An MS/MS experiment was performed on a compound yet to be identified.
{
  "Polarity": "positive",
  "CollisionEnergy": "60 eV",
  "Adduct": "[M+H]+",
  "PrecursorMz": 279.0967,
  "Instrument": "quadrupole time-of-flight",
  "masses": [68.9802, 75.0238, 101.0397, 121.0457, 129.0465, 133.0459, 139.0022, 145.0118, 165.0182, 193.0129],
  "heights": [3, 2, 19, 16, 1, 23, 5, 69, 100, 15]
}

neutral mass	278.0889
precursor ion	C14H16FN2OS+
formula	C14H15FN2OS
groups	amide; primary amine; benzene ring; pyrrolidine; thiophene; aryl fluoride
smiles	Cc1c(C(=O)N2CCC(N)C2)sc2cccc(F)c12
name	(3R)-1-(4-fluoro-3-methyl-1-benzothiophene-2-carbonyl)pyrrolidin-3-amine
